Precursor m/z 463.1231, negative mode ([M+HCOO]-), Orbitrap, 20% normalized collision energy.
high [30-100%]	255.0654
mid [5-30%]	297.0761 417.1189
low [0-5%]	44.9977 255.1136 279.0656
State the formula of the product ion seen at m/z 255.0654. C15H11O4-. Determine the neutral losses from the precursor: CH2O2 (formic acid from the adduct) to 417.1189. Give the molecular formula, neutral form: C21H22O9. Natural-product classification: Shikimates and Phenylpropanoids > Flavonoids > Flavanones. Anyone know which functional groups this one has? ketone, phenol, alcohol, glycoside, benzene ring. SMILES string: O=C1CC(c2ccccc2)Oc2cc(OC3OC(CO)C(O)C(O)C3O)cc(O)c21. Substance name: Pinocembrin-7-O-D-glucoside.
